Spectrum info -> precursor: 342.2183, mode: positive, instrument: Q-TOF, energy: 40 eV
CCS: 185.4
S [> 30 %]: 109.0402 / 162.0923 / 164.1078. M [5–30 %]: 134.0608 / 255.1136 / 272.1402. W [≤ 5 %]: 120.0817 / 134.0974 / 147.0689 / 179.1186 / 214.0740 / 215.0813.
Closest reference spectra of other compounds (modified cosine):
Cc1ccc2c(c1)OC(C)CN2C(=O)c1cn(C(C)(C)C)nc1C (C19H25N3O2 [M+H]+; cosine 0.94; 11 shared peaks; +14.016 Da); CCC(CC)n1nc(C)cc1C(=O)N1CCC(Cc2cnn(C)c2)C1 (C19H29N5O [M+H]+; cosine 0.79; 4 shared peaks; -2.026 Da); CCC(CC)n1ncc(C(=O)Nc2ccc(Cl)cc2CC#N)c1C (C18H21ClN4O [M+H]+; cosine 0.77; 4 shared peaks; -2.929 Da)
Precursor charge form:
[M+H]+
Which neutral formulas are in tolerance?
C12H29ClFN7O (+1.2 ppm), C20H27N3O2 (+2.0 ppm), C17H28F5N (-9.3 ppm); 30 CHNOPSFCl formulas within 10 ppm
Neutral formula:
C20H27N3O2
Deduce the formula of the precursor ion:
C20H28N3O2+
SMILES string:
CCC(CC)n1ncc(C(=O)N2CC(C)Oc3cc(C)ccc32)c1C
So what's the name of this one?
2,7-dimethyl-4-[5-methyl-1-(pentan-3-yl)-1H-pyrazole-4-carbonyl]-3,4-dihydro-2H-1,4-benzoxazine
